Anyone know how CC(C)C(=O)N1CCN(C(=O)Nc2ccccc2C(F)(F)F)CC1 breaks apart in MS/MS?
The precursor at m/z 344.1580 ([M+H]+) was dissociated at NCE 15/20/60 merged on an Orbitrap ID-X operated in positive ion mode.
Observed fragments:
[113.071:100],[87.091:63],[157.133:31],[43.054:12],[41.038:10],[70.065:10],[344.158:9]
